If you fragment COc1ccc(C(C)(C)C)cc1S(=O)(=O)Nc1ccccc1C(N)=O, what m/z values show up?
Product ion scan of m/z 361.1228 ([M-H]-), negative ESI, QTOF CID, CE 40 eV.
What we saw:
361.1217 100 C18H21N2O4S-
238.1236 81
239.1309 51
318.1165 43 C17H20NO3S-
343.1111 32 C18H19N2O3S-
331.0753 23 C16H15N2O4S-
282.1364 20
224.1078 15
281.1290 14
288.0687 9
329.0956 9 C17H17N2O3S-
134.0489 8 C7H6N2O-
263.1188 6
132.0327 6
302.0860 6 C16H16NO3S-
117.0458 6 C7H5N2-
